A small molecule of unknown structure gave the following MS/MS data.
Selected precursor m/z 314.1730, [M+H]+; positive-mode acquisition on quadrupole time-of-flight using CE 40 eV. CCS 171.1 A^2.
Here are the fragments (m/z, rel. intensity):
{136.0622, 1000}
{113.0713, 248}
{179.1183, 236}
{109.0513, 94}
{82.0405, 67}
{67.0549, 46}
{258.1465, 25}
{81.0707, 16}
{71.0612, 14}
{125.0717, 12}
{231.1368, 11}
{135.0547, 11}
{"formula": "C15H19N7O", "smiles": "CCc1nnc(CC2CCC(Nc3nccn4cnnc34)C2)o1", "name": "N-[(1S,3R)-3-[(5-ethyl-1,3,4-oxadiazol-2-yl)methyl]cyclopentyl]-[1,2,4]triazolo[4,3-a]pyrazin-8-amine"}
